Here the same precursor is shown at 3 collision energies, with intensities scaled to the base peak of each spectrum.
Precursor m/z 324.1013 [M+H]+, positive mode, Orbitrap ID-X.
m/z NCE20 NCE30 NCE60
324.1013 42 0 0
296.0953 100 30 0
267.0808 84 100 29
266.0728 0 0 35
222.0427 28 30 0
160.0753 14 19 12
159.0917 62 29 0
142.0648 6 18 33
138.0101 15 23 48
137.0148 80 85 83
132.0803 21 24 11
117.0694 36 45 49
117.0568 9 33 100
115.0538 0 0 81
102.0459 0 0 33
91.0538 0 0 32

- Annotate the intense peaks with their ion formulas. 142.0648 C10H8N+; 137.0148 C8H6Cl+; 117.0568 C8H7N+; 115.0538 C9H7+; 102.0459 C8H6+; 91.0538 C7H7+
- What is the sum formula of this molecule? C17H14ClN5
- Molecular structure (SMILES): Cc1ccc(C2C=C(c3ccc(Cl)cc3)Nc3nnnn32)cc1
